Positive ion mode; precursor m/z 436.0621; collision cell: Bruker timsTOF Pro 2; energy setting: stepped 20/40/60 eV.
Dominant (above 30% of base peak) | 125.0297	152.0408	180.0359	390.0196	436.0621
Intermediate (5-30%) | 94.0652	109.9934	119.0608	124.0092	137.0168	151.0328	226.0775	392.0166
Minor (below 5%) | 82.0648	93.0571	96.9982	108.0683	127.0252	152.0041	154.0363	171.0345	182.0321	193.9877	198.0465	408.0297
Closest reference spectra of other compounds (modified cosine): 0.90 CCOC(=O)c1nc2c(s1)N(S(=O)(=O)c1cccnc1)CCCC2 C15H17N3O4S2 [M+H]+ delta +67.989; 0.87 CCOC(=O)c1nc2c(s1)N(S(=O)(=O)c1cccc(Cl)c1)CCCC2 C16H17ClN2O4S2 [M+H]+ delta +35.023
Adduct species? [M+H]+
Molecular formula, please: C16H16F3N3O4S2
RDBE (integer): 9
Structural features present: ester; sulfonamide; pyridine; thiazole; trifluoromethyl
Structure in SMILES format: CCOC(=O)c1nc2c(s1)N(S(=O)(=O)c1ccc(C(F)(F)F)nc1)CCCC2
Annotated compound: ethyl 4-{[6-(trifluoromethyl)pyridin-3-yl]sulfonyl}-4H,5H,6H,7H,8H-[1,3]thiazolo[5,4-b]azepine-2-carboxylate
